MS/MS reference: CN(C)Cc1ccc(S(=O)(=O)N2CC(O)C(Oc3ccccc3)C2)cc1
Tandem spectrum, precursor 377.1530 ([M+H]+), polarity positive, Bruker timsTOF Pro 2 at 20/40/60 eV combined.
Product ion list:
118.065 12 C8H8N+
156.081 14
158.097 100
174.092 33
268.134 94
377.154 98 C19H25N2O4S+
Collision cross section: 183.1
